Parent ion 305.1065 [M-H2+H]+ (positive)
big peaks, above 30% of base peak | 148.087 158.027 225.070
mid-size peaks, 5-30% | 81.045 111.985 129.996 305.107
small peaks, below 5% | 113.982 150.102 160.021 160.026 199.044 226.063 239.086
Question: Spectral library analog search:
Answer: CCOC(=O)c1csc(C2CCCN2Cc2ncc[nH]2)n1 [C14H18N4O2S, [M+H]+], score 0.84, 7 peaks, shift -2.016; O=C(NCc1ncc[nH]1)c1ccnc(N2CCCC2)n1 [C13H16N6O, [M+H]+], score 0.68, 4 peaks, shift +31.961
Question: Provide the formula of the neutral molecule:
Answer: C14H18N4O2S
Question: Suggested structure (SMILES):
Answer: C1CC(c2nc(C(=O)OCC)cs2)N(Cc2cc[nH]n2)C1
Question: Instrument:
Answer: Bruker timsTOF Pro 2
Question: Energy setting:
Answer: 20 eV
Question: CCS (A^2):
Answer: 171.6
